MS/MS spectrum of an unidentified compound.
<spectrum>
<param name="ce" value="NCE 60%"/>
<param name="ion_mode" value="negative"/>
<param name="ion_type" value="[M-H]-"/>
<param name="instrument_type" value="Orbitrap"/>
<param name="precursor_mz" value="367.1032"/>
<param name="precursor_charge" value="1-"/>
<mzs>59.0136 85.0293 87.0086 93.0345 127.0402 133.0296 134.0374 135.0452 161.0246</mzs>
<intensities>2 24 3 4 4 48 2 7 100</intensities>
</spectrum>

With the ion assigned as [M-H]-, the free molecule has mass 367.1032 + 1.0073 = 368.1105.
At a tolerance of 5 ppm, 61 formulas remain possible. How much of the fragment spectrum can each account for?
C11H13FN10O4 -0.1 ppm, 100%
C17H20O9 -0.7 ppm, 100%
C13H16F4N4O4 -0.8 ppm, 100%
C14H12N10O3 +3.0 ppm, 100%
Equal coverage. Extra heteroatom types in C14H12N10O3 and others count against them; C17H20O9 stands (-0.7 ppm, RDBE 8).
Reading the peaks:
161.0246 C9H5O3-, loss of C8H14O6
135.0452 C8H7O2-, loss of C9H12O7
133.0296 C8H5O2-, loss of C9H14O7
127.0402 C6H7O3-, loss of C11H12O6
93.0345 C6H5O-, loss of C11H14O8
85.0293 C4H5O2-, loss of C13H14O7
NPClassifier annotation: Shikimates and Phenylpropanoids; Phenylpropanoids (C6-C3)
Detected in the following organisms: Sinoadina racemosa, Chimarrhis turbinata, Centaurea bracteata, Viburnum dilatatum and others
Formula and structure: C17H20O9; O(C(=O)C=Cc1ccc(O)c(O)c1)C1CC(O)(C(=O)OC)CC(O)C1O
